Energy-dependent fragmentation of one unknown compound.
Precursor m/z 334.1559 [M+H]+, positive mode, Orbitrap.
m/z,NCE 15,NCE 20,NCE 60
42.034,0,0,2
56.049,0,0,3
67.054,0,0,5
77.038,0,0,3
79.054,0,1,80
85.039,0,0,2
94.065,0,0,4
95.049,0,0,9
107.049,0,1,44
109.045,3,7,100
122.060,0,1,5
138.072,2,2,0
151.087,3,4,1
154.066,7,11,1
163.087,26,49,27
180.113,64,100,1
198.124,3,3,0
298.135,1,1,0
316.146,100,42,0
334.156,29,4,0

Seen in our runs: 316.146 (C17H19FN3O2+) tops the low-energy scan, 109.045 (C7H6F+) tops the high-energy scan.
Fragments	316.146 C17H19FN3O2+, 180.113 C9H14N3O+, 163.087 C9H11N2O+, 154.066 C8H9FNO+, 109.045 C7H6F+, 79.054 C6H7+
Formula	C17H20FN3O3
Smiles	Cc1noc(C2CC(O)C(CNC(=O)Cc3ccc(F)cc3)C2)n1
